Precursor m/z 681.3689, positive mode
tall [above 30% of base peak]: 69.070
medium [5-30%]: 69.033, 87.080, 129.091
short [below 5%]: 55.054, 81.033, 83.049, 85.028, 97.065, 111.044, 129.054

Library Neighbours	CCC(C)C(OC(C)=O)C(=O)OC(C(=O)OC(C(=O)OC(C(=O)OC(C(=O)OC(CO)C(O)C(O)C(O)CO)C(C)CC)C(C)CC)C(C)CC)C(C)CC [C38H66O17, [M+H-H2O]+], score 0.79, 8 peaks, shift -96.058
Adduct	[M+H]+
Formula	C32H56O15
Precursor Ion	C32H57O15+
Groups	ester, alcohol
Smiles	C(C)(CC)C(OC(=O)C(OC(=O)C(OC(C)=O)C(C)CC)C(C)CC)C(=O)OC(C(=O)OCC(O)C(O)C(O)C(O)CO)C(C)CC
Instrument	Orbitrap ID-X
Collision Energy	NCE 60
